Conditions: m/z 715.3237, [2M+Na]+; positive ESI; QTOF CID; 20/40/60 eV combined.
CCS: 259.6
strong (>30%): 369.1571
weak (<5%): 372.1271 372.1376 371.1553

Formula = C22H22N2O2
Fragments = 369.1571 C22H22N2NaO2+
